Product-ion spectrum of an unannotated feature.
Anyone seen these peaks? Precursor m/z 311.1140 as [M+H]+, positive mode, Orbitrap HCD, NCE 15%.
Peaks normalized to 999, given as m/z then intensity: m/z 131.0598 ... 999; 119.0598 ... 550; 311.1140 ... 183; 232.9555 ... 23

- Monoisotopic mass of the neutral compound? 310.1066
- Which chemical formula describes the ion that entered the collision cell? C16H15N4O3+
- How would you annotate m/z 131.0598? C8H7N2+
- Loss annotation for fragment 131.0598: C8H8N2O3
- Best-fit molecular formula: C16H14N4O3
- functional_groups: urea, benzene ring, pyridine, pyrazole
- Deduced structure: O=C(NCc1cnn2ccccc12)Nc1ccc2c(c1)OCO2
